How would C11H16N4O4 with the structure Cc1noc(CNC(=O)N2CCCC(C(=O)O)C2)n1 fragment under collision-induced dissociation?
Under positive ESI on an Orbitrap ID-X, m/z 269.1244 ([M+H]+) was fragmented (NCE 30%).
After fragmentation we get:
TALL (over 30%): 128.0702 [C6H10NO2+], 84.0804 [C5H10N+]. MEDIUM (5 to 30%): 174.0759, 112.0753 [C6H10NO+], 130.0859 [C6H12NO2+], 114.0659 [C4H8N3O+], 156.0652 [C7H10NO3+]. SHORT (up to 5%): 140.0452 [C5H6N3O2+].
